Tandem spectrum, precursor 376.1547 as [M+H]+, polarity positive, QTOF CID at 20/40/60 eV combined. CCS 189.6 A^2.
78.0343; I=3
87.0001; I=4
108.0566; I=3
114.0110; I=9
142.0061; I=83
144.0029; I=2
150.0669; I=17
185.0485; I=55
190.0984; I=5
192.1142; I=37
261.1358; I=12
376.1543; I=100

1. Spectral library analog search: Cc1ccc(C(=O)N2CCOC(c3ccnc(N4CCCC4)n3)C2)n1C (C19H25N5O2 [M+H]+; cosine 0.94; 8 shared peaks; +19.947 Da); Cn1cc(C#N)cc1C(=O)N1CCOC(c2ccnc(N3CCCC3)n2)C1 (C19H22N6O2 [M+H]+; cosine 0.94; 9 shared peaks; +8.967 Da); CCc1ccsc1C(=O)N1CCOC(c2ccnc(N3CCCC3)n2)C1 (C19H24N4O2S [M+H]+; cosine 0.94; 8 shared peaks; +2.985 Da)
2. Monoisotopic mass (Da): 375.1462
3. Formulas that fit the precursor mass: C20H22FNO5 (-2.1 ppm), C18H22ClN5O2 (+3.3 ppm), C17H23F2NO6 (-5.1 ppm), C15H22FN3O7 (+8.7 ppm); 89 CHNOPSFCl formulas within 10 ppm
4. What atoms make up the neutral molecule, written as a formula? C18H22ClN5O2
5. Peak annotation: 185.0485 C8H10ClN2O+, 150.0669 C7H8N3O+, 142.0061 C6H5ClNO+
6. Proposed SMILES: Cn1cc(Cl)cc1C(=O)N1CCOC(c2ccnc(N3CCCC3)n2)C1
